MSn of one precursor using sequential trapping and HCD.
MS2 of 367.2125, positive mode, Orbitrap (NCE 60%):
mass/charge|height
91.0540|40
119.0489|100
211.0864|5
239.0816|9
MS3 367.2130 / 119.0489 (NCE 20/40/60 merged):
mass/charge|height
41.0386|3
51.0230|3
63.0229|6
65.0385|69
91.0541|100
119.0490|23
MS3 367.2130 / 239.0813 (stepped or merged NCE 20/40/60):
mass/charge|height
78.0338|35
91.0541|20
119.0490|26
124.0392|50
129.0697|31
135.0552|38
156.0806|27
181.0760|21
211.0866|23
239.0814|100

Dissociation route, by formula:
C21H27N4O2+, minus C13H20N4O gives C8H7O+
C21H27N4O2+, minus C7H16N2 gives C14H11N2O2+
{"adduct": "[M+H]+", "formula": "C21H26N4O2", "smiles": "CCNC(=O)c1ccc(NCc2cccc(C(=O)N3CCCCC3)c2)nc1"}
